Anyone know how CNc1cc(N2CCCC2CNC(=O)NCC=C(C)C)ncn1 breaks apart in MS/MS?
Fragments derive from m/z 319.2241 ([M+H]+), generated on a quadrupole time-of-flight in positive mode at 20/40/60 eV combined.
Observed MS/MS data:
INTENSE (over 30%): 234.136 [C11H16N5O+]
MODERATE (5 to 30%): 191.130 [C10H15N4+], 137.083 [C6H9N4+], 163.098 [C8H11N4+]
FAINT (up to 5%): 149.084 [C7H9N4+], 81.045 [C4H5N2+], 150.091 [C9H12NO+], 208.156 [C10H18N5+], 319.224 [C16H27N6O+]
Ion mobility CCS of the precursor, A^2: 183.6
